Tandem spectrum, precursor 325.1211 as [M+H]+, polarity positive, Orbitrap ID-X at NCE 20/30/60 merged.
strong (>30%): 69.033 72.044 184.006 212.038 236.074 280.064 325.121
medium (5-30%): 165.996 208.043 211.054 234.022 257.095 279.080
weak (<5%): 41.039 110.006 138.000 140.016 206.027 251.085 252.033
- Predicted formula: C15H20N2O4S
- Annotated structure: CCOC(=O)c1c(NC(=O)C2CC2)sc(C(=O)N(C)C)c1C
